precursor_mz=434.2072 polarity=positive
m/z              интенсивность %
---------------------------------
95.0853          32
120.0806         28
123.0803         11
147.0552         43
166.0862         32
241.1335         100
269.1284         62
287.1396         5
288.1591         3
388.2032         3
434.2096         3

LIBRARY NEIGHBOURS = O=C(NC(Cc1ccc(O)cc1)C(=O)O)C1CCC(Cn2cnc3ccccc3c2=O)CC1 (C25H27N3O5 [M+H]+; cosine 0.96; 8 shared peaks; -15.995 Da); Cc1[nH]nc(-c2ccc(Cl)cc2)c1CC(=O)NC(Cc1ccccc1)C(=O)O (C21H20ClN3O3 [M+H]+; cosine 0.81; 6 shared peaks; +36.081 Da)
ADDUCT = [M+H]+
FORMULA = C25H27N3O4
DIAGNOSTIC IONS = 120.0806 = phenylalanine immonium
SMILES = O=C(NC(Cc1ccccc1)C(=O)O)C1CCC(Cn2cnc3ccccc3c2=O)CC1
INSTRUMENT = Orbitrap ID-X
COLLISION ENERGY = NCE 30%
